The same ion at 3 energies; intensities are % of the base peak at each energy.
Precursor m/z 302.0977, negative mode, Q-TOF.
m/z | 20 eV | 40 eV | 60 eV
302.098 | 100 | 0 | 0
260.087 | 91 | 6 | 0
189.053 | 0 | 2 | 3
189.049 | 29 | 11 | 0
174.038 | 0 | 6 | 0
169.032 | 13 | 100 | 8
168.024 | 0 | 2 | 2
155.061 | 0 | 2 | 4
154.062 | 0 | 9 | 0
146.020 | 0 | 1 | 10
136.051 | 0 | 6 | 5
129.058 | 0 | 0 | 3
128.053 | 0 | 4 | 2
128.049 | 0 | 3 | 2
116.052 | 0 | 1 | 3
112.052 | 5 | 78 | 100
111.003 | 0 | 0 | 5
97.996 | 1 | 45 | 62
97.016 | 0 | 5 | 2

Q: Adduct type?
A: [M-H]-
Q: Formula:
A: C15H17N3O2S
Q: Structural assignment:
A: C(=O)(CN(C)C(C)=O)Nc1nc(Cc2ccccc2)cs1
Q: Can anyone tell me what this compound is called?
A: N-(4-benzyl-1,3-thiazol-2-yl)-2-(N-methylacetamido)acetamide
